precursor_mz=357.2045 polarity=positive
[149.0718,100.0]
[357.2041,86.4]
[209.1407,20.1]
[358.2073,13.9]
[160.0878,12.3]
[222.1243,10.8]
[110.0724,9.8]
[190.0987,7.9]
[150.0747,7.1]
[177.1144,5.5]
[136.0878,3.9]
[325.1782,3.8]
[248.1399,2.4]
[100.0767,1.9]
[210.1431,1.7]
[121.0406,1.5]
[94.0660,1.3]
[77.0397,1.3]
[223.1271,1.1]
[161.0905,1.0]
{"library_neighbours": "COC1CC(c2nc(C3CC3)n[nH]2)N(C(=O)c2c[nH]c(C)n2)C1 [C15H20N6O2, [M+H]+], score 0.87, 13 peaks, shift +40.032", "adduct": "[M+H]+", "neutral_mass": "356.1961", "formula": "C18H24N6O2", "fragments": "222.1243 C11H16N3O2+, 209.1407 C10H17N4O+, 190.0987 C10H12N3O+, 177.1144 C9H13N4+, 160.0878 C9H10N3+, 149.0718 C8H9N2O+, 136.0878 C7H10N3+, 110.0724 C5H8N3+", "smiles": "COC1CC(c2nc(C3CC3)n[nH]2)N(C(=O)c2[nH]nc3c2CCCC3)C1", "instrument": "Bruker timsTOF Pro 2", "collision_energy": "20/40/60 eV combined", "ccs": "189.5"}
